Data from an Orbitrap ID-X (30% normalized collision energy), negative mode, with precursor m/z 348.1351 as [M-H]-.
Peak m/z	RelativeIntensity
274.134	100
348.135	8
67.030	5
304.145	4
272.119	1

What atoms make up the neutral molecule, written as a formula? C20H19N3O3
Note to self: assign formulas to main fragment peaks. 304.145 C19H18N3O-; 274.134 C18H16N3-; 67.030 C3H3N2-
Rings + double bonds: 13
What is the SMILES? O=C(O)C1CCOC1c1cncc(-c2cccc(Cn3cccn3)c2)c1
Title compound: rac-(2R,3R)-2-(5-{3-[(1H-pyrazol-1-yl)methyl]phenyl}pyridin-3-yl)oxolane-3-carboxylic acid
